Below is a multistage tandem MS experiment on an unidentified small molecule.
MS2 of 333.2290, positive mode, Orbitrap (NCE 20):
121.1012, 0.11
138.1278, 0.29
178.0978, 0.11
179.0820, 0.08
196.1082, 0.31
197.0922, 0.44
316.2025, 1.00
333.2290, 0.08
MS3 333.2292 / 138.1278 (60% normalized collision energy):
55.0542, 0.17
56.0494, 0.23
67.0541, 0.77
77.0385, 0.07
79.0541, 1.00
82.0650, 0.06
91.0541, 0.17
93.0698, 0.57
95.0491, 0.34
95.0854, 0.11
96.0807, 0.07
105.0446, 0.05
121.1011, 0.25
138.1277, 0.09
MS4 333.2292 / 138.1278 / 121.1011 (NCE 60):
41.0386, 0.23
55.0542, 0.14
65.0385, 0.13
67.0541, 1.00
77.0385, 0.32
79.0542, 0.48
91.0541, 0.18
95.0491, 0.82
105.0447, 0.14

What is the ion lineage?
C18H29N4O2+, minus C9H13N3O2 gives C9H16N+, minus H3N gives C9H13+
adduct	[M+H]+
formula	C18H28N4O2
smiles	C1CCC2CC(N)CC1C2NC(=O)c1c(C)nc(C(C)C)[nH]c1=O
